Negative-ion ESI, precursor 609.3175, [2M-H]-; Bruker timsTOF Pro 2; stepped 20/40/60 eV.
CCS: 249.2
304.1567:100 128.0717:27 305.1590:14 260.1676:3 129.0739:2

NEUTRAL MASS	305.1627
FORMULA	C17H23NO4
FRAGMENTS	304.1567 C17H22NO4-, 260.1676 C16H22NO2-, 128.0717 C6H10NO2-
GROUPS	carboxylic acid, amide, methoxy, benzene ring, piperidine
SMILES	COc1cccc(C(C)CC(=O)N2CCC(C(=O)O)CC2)c1
